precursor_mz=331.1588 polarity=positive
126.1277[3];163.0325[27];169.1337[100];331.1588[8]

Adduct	[M+H]+
Candidate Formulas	C17H22N4OS (+0.3 ppm), C15H27N2O2PS (-4.7 ppm), C10H19FN10S (+4.9 ppm); 25 CHNOPSFCl formulas within 5 ppm
Formula	C17H22N4OS
Precursor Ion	C17H23N4OS+
Fragments	169.1337 C9H17N2O+, 163.0325 C8H7N2S+
Smiles	CCN1CCC(CNC(=O)c2nc(-c3ccccc3)ns2)CC1
Instrument	Orbitrap ID-X
Collision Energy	NCE 30%
